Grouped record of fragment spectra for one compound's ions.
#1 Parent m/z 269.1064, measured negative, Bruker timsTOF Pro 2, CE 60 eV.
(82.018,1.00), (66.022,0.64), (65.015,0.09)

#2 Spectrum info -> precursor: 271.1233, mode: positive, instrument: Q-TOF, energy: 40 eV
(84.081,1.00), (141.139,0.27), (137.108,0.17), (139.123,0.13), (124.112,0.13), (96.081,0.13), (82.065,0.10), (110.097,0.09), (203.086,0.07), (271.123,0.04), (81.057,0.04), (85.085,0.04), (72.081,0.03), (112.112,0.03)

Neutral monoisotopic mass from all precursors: 270.1137 from 269.1064 as [M-H]-; 270.1160 from 271.1233 as [M+H]+.
- Molecular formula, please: C11H18N4O2S
- Which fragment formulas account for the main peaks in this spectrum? from the [M-H]- precursor, 66.022 C3H2N2-, 65.015 C3HN2-
- What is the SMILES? CC1CN2CCCC2CN1S(=O)(=O)c1ncc[nH]1
